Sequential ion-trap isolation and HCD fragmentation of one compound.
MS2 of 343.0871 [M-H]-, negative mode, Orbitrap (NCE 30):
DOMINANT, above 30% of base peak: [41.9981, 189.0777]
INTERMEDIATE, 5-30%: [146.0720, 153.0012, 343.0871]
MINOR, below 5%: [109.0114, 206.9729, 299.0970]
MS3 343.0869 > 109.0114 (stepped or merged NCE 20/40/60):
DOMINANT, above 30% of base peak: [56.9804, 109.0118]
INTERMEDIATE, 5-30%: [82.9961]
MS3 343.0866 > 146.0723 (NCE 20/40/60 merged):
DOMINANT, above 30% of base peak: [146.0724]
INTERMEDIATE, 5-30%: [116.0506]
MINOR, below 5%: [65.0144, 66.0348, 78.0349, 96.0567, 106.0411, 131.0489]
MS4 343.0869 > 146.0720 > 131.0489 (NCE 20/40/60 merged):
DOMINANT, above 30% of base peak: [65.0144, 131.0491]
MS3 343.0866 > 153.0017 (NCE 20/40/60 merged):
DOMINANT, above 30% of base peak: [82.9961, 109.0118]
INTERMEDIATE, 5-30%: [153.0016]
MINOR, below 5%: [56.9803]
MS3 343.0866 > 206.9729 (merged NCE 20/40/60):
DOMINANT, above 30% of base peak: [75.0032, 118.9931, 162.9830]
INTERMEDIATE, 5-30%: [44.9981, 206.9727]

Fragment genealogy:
C16H15N4O3S- -(C10H10N4O3)-> C6H5S-
C16H15N4O3S- -(C8H7NO3S)-> C8H8N3- -(CH3)-> C7H5N3-
C16H15N4O3S- -(C9H10N4O)-> C7H5O2S-
1. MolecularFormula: C16H16N4O3S
2. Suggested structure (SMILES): c1ccsc1C(CC(=O)O)NC(=O)c1cnc2cc(C)nn2c1C
